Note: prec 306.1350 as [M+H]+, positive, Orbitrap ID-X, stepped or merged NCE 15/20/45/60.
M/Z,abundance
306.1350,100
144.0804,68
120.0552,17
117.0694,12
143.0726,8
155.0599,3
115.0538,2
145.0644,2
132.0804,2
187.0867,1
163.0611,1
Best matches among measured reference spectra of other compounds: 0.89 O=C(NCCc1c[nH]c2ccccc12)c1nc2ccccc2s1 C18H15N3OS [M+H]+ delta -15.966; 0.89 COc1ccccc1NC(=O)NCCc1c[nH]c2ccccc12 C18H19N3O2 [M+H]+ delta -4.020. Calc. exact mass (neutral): 305.1277. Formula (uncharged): C17H15N5O. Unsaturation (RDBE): 13. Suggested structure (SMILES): O=C(NCCc1c[nH]c2ccccc12)c1ccc2nccn2n1.
